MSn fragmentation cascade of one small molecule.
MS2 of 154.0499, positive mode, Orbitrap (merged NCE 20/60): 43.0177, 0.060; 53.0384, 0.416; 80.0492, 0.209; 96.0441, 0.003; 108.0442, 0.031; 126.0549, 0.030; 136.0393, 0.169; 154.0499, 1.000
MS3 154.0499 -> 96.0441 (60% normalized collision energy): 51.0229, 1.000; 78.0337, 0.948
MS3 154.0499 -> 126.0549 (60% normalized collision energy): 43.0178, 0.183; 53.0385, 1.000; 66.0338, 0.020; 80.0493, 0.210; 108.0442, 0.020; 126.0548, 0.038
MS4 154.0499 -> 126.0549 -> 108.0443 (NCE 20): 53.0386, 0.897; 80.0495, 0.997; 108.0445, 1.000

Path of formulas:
C7H8NO3+ -(C2H2O2)-> C5H6NO+
C7H8NO3+ -(CO)-> C6H8NO2+ -(H2O)-> C6H6NO+
ADDUCT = [M+H]+
FORMULA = C7H7NO3
NAME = 2-Hydroxy-6-methylnicotinic acid
SMILES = Cc1ccc(C(=O)O)c(=O)[nH]1
